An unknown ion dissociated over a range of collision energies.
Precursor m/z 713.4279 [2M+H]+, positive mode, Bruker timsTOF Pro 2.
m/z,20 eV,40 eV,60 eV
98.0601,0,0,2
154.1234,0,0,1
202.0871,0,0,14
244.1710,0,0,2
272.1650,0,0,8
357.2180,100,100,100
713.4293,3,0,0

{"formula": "C21H28N2O3", "smiles": "CC1N(C(=O)c2ccc(CN3CCCC3=O)cc2)CCC12CCOCC2"}
